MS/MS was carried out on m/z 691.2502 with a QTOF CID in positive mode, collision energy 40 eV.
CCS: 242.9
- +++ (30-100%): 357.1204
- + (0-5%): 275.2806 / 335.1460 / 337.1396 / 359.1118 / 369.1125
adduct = [2M+Na]+
formula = C15H19ClN6O
precursor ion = C30H38Cl2N12NaO2+
